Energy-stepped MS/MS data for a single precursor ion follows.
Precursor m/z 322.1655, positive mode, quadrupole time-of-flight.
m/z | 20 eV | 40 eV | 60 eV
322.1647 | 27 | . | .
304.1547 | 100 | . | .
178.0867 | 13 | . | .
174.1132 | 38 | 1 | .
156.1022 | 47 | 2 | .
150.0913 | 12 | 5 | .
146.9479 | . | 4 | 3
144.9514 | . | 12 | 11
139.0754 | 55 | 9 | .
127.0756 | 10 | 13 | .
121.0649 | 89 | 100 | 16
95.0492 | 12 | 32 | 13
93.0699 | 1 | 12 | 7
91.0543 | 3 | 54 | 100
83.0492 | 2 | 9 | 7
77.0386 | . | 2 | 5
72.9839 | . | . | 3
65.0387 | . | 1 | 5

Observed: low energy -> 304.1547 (C17H22NO4+) base peak; high energy -> 91.0543 (C7H7+) base peak.
- What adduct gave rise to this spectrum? [M+H]+
- What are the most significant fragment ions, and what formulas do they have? 304.1547 C17H22NO4+; 178.0867 C10H12NO2+; 174.1132 C8H16NO3+; 156.1022 C8H14NO2+; 150.0913 C9H12NO+; 139.0754 C8H11O2+; 127.0756 C7H11O2+; 121.0649 C8H9O+
- What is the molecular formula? C17H23NO5
- Write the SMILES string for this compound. COc1ccccc1CC(=O)NCC(C(=O)O)C1CCOCC1
